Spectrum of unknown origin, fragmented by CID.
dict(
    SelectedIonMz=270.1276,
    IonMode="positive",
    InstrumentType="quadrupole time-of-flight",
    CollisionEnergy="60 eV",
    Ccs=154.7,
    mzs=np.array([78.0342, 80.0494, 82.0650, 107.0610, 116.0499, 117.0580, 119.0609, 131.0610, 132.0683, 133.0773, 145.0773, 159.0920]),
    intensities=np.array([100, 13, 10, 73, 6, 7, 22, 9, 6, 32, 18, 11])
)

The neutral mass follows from [M+H]+ as 270.1276 - 1.0073 = 269.1203 Da.
10 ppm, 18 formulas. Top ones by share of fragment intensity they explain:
C10H13F2N7 +1.0 ppm, 100%
C12H19N3O2S +2.0 ppm, 100%
C10H21FNO4P +4.1 ppm, 61%
C14H20ClNO2 +7.7 ppm, 98%
C13H20NO3P +8.3 ppm, 100%
The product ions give C12H19N3O2S and C10H13F2N7 the same support; formula: C12H19N3O2S (+2.0 ppm, RDBE 5).
Fragment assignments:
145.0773 C9H9N2+, loss of C3H11NO2S
133.0773 C8H9N2+, loss of C4H11NO2S
119.0609 C7H7N2+, loss of C5H13NO2S
107.0610 C6H7N2+, loss of C6H13NO2S
78.0342 C5H4N+, loss of C7H16N2O2S
Thus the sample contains N-methyl-N-[1-(pyridin-2-yl)piperidin-4-yl]methanesulfonamide (C12H19N3O2S), drawn as CN(C1CCN(c2ccccn2)CC1)S(C)(=O)=O.
